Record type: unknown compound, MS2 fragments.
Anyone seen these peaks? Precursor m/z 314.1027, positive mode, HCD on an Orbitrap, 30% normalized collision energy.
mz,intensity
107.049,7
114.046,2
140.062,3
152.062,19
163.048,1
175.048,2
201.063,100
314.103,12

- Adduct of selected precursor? [M+H]+
- What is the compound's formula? C13H11F4N5
- Structural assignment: Fc1cncnc1NC1CN(c2cc(C(F)(F)F)ccn2)C1
